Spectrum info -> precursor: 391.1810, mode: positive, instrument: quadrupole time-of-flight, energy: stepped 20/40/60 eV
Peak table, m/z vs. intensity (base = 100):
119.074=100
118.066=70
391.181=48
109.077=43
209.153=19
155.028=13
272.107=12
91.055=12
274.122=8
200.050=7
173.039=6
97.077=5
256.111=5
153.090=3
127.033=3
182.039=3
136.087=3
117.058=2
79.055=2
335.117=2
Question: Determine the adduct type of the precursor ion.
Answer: [M+H]+
Question: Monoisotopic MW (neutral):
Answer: 390.1726
Question: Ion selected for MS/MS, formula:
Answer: C19H27N4O3S+
Question: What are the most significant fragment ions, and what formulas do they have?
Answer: 256.111 C11H18N3O2S+; 155.028 C6H7N2OS+; 119.074 C8H9N+; 118.066 C8H8N+; 109.077 C6H9N2+; 97.077 C5H9N2+; 91.055 C7H7+
Question: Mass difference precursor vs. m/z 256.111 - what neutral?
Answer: C8H9NO
Question: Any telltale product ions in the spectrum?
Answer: 91.055 = benzyl/tropylium
Question: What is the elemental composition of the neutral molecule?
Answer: C19H26N4O3S
Question: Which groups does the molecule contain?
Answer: amide; aniline nitrogen; sulfonamide; benzene ring; pyrazole
Question: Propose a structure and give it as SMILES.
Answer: c1ccc2c(c1)N(S(=O)(=O)c1c(C)nn(CC(=O)NC(C)CC)c1C)CC2
